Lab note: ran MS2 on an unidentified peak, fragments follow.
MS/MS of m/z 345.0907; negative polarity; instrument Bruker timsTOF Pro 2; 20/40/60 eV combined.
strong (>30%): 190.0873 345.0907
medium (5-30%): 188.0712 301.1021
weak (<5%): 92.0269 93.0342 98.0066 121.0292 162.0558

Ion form [M-H]-; neutral M computed as 345.0907 + 1.0073 = 346.0980.
Candidates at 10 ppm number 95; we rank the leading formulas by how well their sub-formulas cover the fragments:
C9H20ClFN6O3S -3.0 ppm, 96%
C12H19ClN6O2S +0.3 ppm, 95%
C11H19N6O3PS +0.8 ppm, 95%
C17H18N2O4S -2.2 ppm, 95%
C10H15FN8O3S +2.3 ppm, 95%
Tied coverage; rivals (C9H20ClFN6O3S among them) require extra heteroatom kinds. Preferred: C17H18N2O4S, -2.2 ppm, RDBE 10.
Top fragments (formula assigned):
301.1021 C16H17N2O2S-, loss of carbon dioxide (CO2)
190.0873 C11H12NO2-, loss of C6H5NO2S
188.0712 C11H10NO2-, loss of C6H7NO2S
98.0066 C4H4NS-, loss of C13H13NO4
93.0342 C6H5O-, loss of C11H12N2O3S
92.0269 C6H4O-, loss of C11H13N2O3S
Fragmentation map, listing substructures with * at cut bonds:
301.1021 *C1CCCN1C(=O)c1cccc(OCc2csc(C)n2)c1
190.0873 *Oc1cccc(C(=O)N2CCCC2*)c1
188.0712 *Oc1cccc(C(=O)N2CCCC2*)c1
98.0066 *c1csc(C)n1
Note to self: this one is Cc1nc(COc2cccc(C(=O)N3CCCC3C(=O)O)c2)cs1, C17H18N2O4S.
